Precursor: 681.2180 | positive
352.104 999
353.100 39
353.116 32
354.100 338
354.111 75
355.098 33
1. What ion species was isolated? [2M+Na]+
2. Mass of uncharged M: 329.1156
3. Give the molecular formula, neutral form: C15H16ClN7
4. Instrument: Bruker timsTOF Pro 2
5. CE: stepped 20/40/60 eV
6. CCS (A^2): 281.1
